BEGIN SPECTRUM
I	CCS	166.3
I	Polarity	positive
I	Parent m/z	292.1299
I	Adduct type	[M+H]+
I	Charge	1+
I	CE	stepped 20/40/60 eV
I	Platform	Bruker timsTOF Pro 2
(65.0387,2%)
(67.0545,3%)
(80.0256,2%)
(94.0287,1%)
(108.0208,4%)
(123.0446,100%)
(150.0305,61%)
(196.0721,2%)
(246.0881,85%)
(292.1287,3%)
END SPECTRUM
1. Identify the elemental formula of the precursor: C14H18N3O4+
2. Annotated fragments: 246.0881 C12H12N3O3+, 150.0305 C6H4N3O2+, 123.0446 C7H7O2+, 108.0208 C4H2N3O+, 67.0545 C5H7+
3. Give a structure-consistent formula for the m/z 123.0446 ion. C7H7O2+
4. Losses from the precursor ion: C2H6O (ethanol) to 246.0881
5. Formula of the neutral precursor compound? C14H17N3O4
6. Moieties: ester, amide, furan, pyrazole
7. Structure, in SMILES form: CCOC(=O)c1cn(C)nc1NC(=O)c1ccc(CC)o1
